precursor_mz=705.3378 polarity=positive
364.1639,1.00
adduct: [2M+Na]+
neutral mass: 341.1739
formula: C19H23N3O3
fragments: 364.1639 C19H23N3NaO3+
instrument: Bruker timsTOF Pro 2
collision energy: 40 eV
ccs: 267.8
